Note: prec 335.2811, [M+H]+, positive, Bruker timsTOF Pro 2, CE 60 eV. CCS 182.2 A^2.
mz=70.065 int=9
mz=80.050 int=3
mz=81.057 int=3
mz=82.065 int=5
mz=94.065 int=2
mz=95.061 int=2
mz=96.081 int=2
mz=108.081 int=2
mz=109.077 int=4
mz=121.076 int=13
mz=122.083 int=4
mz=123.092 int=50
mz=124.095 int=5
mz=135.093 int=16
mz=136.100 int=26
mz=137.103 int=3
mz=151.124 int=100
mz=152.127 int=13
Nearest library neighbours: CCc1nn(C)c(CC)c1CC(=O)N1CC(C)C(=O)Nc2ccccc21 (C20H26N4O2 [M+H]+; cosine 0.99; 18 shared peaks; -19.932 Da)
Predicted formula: C19H34N4O
Top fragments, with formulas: 151.124 C9H15N2+, 136.100 C8H12N2+, 135.093 C8H11N2+, 123.092 C7H11N2+, 121.076 C7H9N2+, 109.077 C6H9N2+, 82.065 C5H8N+, 70.065 C4H8N+
How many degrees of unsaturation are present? 5
Which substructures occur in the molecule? amide, tertiary amine, piperidine, pyrazole
Compound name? 3-{1-[(3,5-diethyl-1-methyl-1H-pyrazol-4-yl)methyl]piperidin-3-yl}-2,2-dimethylpropanamide
Identify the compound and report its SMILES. CCc1nn(C)c(CC)c1CN1CCCC(CC(C)(C)C(N)=O)C1
